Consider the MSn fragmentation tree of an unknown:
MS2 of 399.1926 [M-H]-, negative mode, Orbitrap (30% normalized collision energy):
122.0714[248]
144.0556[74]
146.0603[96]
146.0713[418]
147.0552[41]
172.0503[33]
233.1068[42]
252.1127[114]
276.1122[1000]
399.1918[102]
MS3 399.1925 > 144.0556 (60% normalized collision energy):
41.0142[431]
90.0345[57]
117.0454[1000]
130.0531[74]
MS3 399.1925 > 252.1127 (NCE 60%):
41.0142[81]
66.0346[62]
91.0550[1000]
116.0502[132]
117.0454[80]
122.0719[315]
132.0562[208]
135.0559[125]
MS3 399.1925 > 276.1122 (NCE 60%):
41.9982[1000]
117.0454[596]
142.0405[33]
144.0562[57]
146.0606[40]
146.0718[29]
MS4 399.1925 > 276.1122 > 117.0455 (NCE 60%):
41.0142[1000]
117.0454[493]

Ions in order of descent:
C23H23N6O- -(C15H17N3O)-> C8H6N3-
C23H23N6O- -(C8H11O)-> C15H12N6- -(C8H7N4)-> C7H5N2-
{"formula": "C23H24N6O", "smiles": "C(NC(=O)C(Cc1ccccc1)Nc1nc(C)cc(C)n1)c1nc2ccccc2[nH]1"}
